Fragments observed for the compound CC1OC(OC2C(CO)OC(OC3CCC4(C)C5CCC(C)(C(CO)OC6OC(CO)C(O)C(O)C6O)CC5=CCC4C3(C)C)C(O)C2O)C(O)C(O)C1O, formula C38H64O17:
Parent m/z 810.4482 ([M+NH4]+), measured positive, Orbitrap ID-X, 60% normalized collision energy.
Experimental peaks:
strong (>30%): 71.049 81.070 85.028 93.070 95.085 107.085 121.101
medium (5-30%): 83.049 105.070 109.101 119.085 123.117 133.101 135.117 145.101 147.117
